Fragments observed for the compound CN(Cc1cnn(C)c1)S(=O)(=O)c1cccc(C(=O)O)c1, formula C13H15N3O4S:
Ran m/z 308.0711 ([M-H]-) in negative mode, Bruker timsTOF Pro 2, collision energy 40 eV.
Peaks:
strong (>30%): 106.0667 170.0285 [C7H8NO2S-]
medium (5-30%): 64.9709 [HO2S-] 188.0507 [C6H10N3O2S-]
weak (<5%): 63.9633 [O2S-] 93.9969 [CH4NO2S-]
Collision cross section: 163.8
